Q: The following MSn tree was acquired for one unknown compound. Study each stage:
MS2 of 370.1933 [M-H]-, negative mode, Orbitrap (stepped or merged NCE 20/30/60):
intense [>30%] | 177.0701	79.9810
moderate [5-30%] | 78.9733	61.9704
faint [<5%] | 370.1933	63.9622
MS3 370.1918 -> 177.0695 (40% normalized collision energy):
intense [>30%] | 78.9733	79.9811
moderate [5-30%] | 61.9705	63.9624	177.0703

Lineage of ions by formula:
C16H28N5O3S- -(C10H15N3O)-> C6H13N2O2S-
1. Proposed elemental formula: C16H29N5O3S
2. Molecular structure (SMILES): CCc1nn(C)c(CC)c1CNC(=O)N1CCC(CS(N)(=O)=O)CC1
